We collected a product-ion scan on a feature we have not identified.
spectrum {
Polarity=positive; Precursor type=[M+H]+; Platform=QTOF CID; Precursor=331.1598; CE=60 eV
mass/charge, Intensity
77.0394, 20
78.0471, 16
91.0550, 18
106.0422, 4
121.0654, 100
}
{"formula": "C17H22N4OS", "smiles": "COc1ccc(CN2CCN(c3nnc(C4CC4)s3)CC2)cc1"}
